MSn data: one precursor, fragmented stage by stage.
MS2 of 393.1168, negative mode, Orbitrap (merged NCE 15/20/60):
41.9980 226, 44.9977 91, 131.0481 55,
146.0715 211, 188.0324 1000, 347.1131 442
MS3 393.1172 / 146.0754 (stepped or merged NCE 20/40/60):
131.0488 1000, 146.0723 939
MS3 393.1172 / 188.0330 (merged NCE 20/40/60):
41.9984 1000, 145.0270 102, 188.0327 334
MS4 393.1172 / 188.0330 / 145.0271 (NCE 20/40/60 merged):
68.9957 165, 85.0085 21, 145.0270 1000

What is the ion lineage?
C18H16F3N4O3-, minus C10H11N3O2 gives C8H5F3NO-, minus CHNO gives C7H4F3-
1. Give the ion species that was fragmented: [M+HCOO]-
2. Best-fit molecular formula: C17H15F3N4O
3. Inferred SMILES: Cn1c(CCNC(=O)c2ccc(C(F)(F)F)cc2)nc2cccnc21
4. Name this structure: N-(2-{3-METHYL-3H-IMIDAZO[4,5-B]PYRIDIN-2-YL}ETHYL)-4-(TRIFLUOROMETHYL)BENZAMIDE
